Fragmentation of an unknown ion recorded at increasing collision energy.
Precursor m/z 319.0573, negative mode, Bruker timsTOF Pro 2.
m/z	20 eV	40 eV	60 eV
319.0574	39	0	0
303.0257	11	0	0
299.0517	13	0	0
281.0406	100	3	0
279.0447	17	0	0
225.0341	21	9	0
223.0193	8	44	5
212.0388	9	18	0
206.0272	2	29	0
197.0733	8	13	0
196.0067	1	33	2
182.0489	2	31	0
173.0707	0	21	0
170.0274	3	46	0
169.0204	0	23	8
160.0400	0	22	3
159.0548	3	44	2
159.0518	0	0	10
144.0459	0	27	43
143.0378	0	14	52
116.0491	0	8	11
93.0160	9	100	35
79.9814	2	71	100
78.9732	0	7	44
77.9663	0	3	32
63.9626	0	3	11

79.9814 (H2NO2S-) becomes the base peak at high energy, while 281.0406 (C12H10FN2O3S-) holds that role at low energy.
What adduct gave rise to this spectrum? [M-H]-
Annotate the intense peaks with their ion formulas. 303.0257 C11H9F2N2O4S-; 299.0517 C12H12FN2O4S-; 281.0406 C12H10FN2O3S-; 279.0447 C12H11N2O4S-; 225.0341 C9H9N2O3S-; 212.0388 C9H10NO3S-; 196.0067 C8H6NO3S-; 144.0459 C9H6NO-
What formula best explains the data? C12H14F2N2O4S
Q: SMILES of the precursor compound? C1(O)(C(F)F)CN(C(=O)c2cccc(S(N)(=O)=O)c2C)C1
Identify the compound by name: 3-[3-(difluoromethyl)-3-hydroxyazetidine-1-carbonyl]-2-methylbenzene-1-sulfonamide
